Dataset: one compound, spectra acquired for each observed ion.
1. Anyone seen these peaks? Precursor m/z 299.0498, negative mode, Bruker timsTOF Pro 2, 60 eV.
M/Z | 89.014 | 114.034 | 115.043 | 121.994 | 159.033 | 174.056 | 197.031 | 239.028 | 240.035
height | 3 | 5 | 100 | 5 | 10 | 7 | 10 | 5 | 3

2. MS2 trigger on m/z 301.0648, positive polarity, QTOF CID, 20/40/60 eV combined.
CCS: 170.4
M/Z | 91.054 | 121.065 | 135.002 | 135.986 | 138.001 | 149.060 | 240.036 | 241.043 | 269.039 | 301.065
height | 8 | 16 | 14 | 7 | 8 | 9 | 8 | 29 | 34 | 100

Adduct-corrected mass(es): 300.0571 from 299.0498 as [M-H]-, 300.0575 from 301.0648 as [M+H]+.
FORMULA	C15H12N2O3S
FRAGMENTS	from the [M+H]+ precursor, 269.039 C14H9N2O2S+; 241.043 C13H9N2OS+; 149.060 C9H9O2+; 135.002 C6H3N2S+; 121.065 C8H9O+
SMILES	C(=O)(OC)c1ccc(Cc2nc3ccsc3c(=O)[nH]2)cc1
NAME	methyl 4-({4-oxo-3H,4H-thieno[3,2-d]pyrimidin-2-yl}methyl)benzoate
